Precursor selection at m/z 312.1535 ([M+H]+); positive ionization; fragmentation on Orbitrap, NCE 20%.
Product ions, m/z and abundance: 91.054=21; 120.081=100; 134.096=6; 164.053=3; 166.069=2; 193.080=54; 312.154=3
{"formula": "C18H21N3S", "smiles": "CCc1ccccc1N1CN(Cc2ccccc2)CNC1=S"}
